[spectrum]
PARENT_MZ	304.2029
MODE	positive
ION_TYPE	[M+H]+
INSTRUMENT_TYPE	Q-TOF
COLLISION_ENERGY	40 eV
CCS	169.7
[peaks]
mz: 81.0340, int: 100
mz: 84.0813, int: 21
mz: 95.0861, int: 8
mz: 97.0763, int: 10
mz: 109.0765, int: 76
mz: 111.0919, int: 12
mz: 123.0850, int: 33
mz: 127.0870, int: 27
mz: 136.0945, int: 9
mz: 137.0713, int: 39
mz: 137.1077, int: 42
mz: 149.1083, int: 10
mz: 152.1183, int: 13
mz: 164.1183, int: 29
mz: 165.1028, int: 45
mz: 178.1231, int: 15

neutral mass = 303.1947
precursor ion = C17H26N3O2+
fragments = 165.1028 C9H13N2O+; 137.1077 C8H13N2+; 137.0713 C7H9N2O+; 109.0765 C6H9N2+; 81.0340 C5H5O+
formula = C17H25N3O2
rdbe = 7
groups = secondary amine, furan, imidazole
smiles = CCn1ccnc1C1OCCC1NC(C)CCc1ccco1
name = (2S,3S)-2-(1-ethyl-1H-imidazol-2-yl)-N-[4-(furan-2-yl)butan-2-yl]oxolan-3-amine
